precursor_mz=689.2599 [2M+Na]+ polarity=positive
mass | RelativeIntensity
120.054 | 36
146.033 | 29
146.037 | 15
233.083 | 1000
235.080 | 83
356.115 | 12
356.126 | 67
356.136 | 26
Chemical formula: C16H20ClN5O. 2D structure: Cn1ccc(NC(=O)NC2CCCN(c3ccccc3Cl)C2)n1. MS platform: Bruker timsTOF Pro 2. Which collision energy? 60 eV. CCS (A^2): 269.4.
